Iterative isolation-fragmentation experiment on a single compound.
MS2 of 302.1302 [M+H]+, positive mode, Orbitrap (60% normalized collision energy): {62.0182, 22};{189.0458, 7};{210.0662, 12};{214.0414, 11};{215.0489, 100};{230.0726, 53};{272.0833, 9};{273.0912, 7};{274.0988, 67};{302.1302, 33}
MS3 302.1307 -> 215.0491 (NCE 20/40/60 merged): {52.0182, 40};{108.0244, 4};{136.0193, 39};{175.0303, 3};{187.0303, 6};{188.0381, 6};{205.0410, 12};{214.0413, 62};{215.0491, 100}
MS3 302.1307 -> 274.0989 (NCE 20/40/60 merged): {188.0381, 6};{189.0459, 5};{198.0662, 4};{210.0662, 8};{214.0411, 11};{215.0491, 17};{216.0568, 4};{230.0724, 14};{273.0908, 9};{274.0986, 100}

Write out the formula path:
C16H17FN3O2+ -(C2H4)-> C14H13FN3O2+
1. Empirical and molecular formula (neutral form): C16H16FN3O2
2. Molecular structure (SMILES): CCn1cc(C#N)c(=O)c2cc(F)c(N3CCOCC3)cc21
